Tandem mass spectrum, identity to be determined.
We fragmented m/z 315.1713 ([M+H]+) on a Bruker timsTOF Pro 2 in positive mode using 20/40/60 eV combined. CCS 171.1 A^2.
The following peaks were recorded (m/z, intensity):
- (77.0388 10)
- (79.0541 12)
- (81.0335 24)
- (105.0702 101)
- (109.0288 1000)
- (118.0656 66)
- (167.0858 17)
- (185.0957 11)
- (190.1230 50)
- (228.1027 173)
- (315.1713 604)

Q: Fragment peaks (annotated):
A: 228.1027 C14H14NO2+; 190.1230 C12H16NO+; 118.0656 C8H8N+; 109.0288 C6H5O2+; 105.0702 C8H9+
Q: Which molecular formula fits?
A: C18H22N2O3
Q: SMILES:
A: Cc1ccoc1C(=O)NCc1ccccc1CN1CCOCC1
